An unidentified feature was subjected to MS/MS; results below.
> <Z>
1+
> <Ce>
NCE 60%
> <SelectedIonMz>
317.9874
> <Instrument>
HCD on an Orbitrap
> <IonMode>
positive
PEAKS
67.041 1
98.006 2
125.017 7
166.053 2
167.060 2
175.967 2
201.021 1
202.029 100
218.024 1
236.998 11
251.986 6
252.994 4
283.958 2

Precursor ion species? [M+H]+. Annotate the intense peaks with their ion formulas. 236.998 C11H7Cl2N2+, 202.029 C11H7ClN2+. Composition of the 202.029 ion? C11H7ClN2+. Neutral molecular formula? C11H9Cl2N3O2S. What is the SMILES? NS(=O)(=O)c1cnccc1Nc1ccc(Cl)c(Cl)c1.
